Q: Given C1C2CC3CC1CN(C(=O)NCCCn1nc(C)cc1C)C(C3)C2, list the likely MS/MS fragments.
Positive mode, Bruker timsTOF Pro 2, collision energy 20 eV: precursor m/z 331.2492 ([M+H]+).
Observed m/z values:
331.250 (100) 180.114 (79) 152.144 (49) 235.181 (4)
Ion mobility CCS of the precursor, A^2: 186.1
